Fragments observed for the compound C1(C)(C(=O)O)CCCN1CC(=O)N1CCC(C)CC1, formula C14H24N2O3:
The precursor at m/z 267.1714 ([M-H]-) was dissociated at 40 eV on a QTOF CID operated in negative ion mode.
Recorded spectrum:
#mass/charge,Int.,ion
140.0722,100,C7H10NO2-
73.0295,9,C3H5O2-
124.0760,9,C7H10NO-
113.0590,7,C6H9O2-
94.0280,4,C5H4NO-
